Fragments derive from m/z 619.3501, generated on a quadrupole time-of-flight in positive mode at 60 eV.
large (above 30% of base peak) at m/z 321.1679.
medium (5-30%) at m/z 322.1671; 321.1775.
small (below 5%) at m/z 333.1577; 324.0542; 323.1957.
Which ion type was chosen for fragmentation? [2M+Na]+
What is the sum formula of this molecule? C17H22N4O
